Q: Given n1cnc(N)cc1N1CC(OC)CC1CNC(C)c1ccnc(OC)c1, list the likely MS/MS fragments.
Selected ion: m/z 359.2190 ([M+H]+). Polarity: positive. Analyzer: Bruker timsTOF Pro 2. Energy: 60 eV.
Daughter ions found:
m/z 81.0458 : 0.27 / 82.0661 : 0.21 / 108.0566 : 0.30 / 121.0768 : 0.14 / 123.0672 : 0.25 / 131.0612 : 0.17 / 135.0672 : 1.00 / 148.0877 : 0.37 / 151.0621 : 0.35 / 175.0985 : 0.37 / 180.1139 : 0.89 / 207.1248 : 0.49
